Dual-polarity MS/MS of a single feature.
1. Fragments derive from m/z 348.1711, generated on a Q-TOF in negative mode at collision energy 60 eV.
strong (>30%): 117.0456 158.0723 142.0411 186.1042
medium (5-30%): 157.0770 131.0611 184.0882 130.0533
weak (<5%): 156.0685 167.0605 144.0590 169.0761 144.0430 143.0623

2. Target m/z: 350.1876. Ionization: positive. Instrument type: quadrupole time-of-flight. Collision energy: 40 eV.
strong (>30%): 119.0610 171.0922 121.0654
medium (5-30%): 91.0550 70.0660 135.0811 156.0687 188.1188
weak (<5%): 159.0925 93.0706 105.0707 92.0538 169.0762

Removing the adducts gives 349.1784 from 348.1711 as [M-H]-, 349.1803 from 350.1876 as [M+H]+.
Formula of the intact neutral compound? C21H23N3O2. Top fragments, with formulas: from the [M-H]- precursor, 186.1042 C11H12N3-; 158.0723 C9H8N3-; 157.0770 C10H9N2-; 142.0411 C8H4N3-; 117.0456 C7H5N2-. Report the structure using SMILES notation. COc1ccccc1CCC(=O)N1CCCC1c1nc2ccccc2[nH]1.
